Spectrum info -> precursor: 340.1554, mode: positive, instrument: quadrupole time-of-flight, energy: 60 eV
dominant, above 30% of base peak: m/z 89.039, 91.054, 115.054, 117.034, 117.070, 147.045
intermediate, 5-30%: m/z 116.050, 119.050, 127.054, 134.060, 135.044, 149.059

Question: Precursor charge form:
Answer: [M+H]+
Question: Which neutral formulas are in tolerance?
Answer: C20H21NO4 (+3.1 ppm), C11H26N5O3PS (-3.8 ppm), C12H26ClN5O2S (-4.3 ppm), C16H23FN3O2P (-9.0 ppm); 45 CHNOPSFCl formulas within 10 ppm
Question: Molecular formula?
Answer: C20H21NO4
Question: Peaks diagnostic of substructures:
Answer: 91.054 = benzyl/tropylium
Question: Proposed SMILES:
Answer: c1(C2(CNC(=O)c3ccccc3COC)CC2)ccc2c(c1)OCO2
